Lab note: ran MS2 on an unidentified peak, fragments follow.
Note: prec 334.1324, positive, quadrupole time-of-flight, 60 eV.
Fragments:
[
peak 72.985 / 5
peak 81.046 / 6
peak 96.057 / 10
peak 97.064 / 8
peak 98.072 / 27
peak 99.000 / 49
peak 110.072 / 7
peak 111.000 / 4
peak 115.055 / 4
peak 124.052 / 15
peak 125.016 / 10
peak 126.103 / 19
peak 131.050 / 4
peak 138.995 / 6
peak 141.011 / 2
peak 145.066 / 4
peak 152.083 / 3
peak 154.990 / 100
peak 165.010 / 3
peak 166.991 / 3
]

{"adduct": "[M+H]+", "neutral_mass": "333.1244", "precursor_ion": "C17H21ClN3O2+", "fragments": "154.990 C7H4ClO2+; 126.103 C6H12N3+; 99.000 C5H4Cl+; 98.072 C4H8N3+; 96.057 C4H6N3+", "formula": "C17H20ClN3O2", "rdbe": "9", "groups": "amide, benzene ring, pyrazole, aryl chloride", "smiles": "c1nn(CC)c(NC(=O)c2c(Cl)cccc2OCC2CC2)c1C"}
